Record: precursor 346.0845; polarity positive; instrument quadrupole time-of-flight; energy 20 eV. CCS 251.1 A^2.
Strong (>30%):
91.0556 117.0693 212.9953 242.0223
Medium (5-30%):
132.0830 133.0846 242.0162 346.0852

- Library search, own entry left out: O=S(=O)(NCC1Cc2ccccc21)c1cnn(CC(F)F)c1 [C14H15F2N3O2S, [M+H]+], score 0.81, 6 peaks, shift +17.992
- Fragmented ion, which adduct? [M+H]+
- Which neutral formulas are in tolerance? C15H18F2NO2PS (+2.4 ppm), C14H14F3N3O2S (+3.9 ppm), C11H18F3N3O2S2 (-5.9 ppm), C11H21ClFN3O2S2 (+7.1 ppm); 92 CHNOPSFCl formulas within 10 ppm
- Which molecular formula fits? C14H14F3N3O2S
- Assign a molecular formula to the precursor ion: C14H15F3N3O2S+
- Major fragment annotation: 212.9953 C5H4F3N2O2S+; 117.0693 C9H9+
- Proposed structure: O=S(=O)(NCC1Cc2ccccc21)c1cnn(CC(F)(F)F)c1
